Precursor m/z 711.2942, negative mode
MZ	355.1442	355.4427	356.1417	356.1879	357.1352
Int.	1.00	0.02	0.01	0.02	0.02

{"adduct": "[2M-H]-", "formula": "C15H24N4O4S", "instrument": "Bruker timsTOF Pro 2", "collision_energy": "20 eV", "ccs": "259.7"}
